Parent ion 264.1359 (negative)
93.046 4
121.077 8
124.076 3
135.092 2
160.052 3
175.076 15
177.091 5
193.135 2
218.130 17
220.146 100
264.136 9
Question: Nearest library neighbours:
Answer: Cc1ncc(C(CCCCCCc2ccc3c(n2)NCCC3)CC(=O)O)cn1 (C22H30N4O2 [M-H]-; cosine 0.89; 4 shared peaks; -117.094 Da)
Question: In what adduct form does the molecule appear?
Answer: [M-H]-
Question: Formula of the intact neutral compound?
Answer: C13H19N3O3
Question: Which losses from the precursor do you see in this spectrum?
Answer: CO2 (carbon dioxide) to 220.146, CH2O2 (formic acid (or H2O + CO)) to 218.130
Question: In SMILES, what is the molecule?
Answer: CCCN(CC(=O)O)C(=O)c1cncnc1C(C)C
Question: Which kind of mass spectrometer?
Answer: Bruker timsTOF Pro 2
Question: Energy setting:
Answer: 20/40/60 eV combined
Question: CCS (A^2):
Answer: 163.4
